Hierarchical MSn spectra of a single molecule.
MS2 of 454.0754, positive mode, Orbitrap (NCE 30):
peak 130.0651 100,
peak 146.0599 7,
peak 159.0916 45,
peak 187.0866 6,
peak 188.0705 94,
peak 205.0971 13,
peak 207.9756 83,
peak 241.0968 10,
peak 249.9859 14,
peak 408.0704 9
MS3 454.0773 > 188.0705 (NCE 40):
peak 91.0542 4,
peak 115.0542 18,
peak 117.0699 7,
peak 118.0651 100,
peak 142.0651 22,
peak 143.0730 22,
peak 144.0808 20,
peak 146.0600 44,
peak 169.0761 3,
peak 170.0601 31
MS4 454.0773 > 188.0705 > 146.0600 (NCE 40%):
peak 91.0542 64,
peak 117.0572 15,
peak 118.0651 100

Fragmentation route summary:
C22H21BrN3O3+ -(C11H11BrN2O)-> C11H10NO2+ -(C2H2O)-> C9H8NO+
Precursor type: [M+H]+
Predicted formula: C22H20BrN3O3
State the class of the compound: Organic acids and derivatives / Carboxylic acids and derivatives
Q: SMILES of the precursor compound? O=C(CCn1ccc2c(Br)cccc21)NC(Cc1c[nH]c2ccccc12)C(=O)O
